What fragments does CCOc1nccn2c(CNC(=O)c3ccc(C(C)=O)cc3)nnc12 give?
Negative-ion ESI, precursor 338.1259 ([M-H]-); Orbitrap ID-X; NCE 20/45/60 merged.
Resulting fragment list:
           idx        peak_mz  intensity [%]     Annotation
===========================================================
             1        41.9981              4           CNO-
             2        64.0062             26
             3        90.0094              5
             4        91.0171             11
             5        92.0250             10
             6       107.0121              5
             7       108.0199              4
             8       134.0228             41       C5H2N4O-
             9       218.0676              3      C9H8N5O2-
            10       338.1258            100    C17H16N5O3-
